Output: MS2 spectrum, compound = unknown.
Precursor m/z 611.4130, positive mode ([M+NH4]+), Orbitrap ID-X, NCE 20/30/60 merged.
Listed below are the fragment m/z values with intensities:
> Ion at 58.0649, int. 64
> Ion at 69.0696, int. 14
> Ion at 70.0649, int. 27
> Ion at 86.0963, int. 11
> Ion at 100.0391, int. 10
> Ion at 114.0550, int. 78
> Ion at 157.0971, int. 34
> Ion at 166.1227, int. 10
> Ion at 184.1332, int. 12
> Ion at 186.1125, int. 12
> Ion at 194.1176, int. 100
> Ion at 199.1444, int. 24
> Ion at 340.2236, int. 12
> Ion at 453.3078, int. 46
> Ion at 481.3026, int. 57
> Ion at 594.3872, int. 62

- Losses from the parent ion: H3N (ammonia from the adduct) to 594.3872
- Identify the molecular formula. C30H51N5O7
- So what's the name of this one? Destruxin B
- Translate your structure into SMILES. CCC(C)C1NC(=O)C2CCCN2C(=O)C(CC(C)C)OC(=O)CCNC(=O)C(C)N(C)C(=O)C(C(C)C)N(C)C1=O
- Give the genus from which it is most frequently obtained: Metarhizium
